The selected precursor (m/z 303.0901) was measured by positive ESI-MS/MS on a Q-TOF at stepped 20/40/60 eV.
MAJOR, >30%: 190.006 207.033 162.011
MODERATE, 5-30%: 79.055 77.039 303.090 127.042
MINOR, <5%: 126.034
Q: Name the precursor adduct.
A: [M+H]+
Q: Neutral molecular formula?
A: C16H15ClN2O2
Q: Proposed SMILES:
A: c1(Cl)cc(C(=O)NC2C=CC(CO)C2)c2ncccc2c1
